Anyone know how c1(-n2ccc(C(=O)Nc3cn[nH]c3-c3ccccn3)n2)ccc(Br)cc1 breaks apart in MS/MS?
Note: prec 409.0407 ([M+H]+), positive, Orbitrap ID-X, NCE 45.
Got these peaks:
strong (>30%): 266.9764
medium (5-30%): 116.0493 142.0524 [C9H6N2+] 248.9659 [C10H6BrN2O+] 391.0298 [C18H12BrN6+]
weak (<5%): 134.0599 283.0981 284.1055
